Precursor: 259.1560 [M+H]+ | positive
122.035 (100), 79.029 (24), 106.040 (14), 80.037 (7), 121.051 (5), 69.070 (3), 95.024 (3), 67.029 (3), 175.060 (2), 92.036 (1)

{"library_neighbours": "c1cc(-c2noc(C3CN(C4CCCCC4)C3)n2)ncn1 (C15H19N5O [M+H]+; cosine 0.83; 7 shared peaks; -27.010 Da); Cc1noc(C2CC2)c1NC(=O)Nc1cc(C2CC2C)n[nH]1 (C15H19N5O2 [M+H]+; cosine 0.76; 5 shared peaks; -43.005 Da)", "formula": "C14H18N4O", "fragments": "121.051 C5H5N4+; 95.024 C4H3N2O+; 80.037 C4H4N2+; 79.029 C4H3N2+; 69.070 C5H9+", "smiles": "CC(C)(C)C1CC(c2nc(-c3ccncn3)no2)C1", "instrument": "Bruker timsTOF Pro 2", "collision_energy": "60 eV", "ccs": "168.3"}
